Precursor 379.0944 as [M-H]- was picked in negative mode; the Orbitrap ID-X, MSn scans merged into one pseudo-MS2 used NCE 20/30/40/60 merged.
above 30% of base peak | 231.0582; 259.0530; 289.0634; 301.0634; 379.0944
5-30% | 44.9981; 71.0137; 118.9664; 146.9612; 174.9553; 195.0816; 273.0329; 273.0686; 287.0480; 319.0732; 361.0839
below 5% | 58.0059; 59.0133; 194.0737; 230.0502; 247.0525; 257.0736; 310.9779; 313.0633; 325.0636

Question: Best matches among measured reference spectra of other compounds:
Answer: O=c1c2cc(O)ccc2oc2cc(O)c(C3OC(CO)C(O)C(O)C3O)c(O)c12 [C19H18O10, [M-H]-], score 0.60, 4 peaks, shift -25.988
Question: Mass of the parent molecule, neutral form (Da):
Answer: 380.1027
Question: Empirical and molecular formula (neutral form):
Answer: C19H21ClO6
Question: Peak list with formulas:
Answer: 361.0839 C19H18ClO5-; 301.0634 C17H14ClO3-; 289.0634 C16H14ClO3-; 287.0480 C16H12ClO3-; 273.0686 C16H14ClO2-; 259.0530 C15H12ClO2-; 231.0582 C14H12ClO-; 71.0137 C3H3O2-
Question: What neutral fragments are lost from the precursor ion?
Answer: H2O (water) to 361.0839
Question: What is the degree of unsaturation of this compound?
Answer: 9
Question: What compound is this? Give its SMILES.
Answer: OCC1OC(c2ccc(Cl)c(Cc3ccc(O)cc3)c2)C(O)C(O)C1O
